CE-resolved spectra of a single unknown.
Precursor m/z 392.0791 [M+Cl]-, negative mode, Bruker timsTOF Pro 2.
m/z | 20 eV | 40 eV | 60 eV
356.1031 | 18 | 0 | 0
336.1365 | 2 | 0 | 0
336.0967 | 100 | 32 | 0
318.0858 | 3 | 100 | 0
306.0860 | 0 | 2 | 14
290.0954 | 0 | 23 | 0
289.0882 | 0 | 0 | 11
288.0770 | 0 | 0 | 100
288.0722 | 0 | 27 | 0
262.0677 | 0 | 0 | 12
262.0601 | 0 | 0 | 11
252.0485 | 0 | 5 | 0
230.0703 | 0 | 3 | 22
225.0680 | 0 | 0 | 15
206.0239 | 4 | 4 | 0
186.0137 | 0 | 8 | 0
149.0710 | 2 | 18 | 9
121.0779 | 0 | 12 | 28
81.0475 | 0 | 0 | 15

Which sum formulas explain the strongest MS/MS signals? 356.1031 C16H14F4N3O2-, 336.0967 C16H13F3N3O2-, 318.0858 C16H11F3N3O-, 306.0860 C15H11F3N3O-, 262.0601 C13H7F3N3-, 149.0710 C8H9N2O-. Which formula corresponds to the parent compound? C16H15F4N3O2. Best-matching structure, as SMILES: Cc1c[nH]c(C2(NC(=O)c3cc(C(F)(F)F)ccc3F)CCOC2)n1.
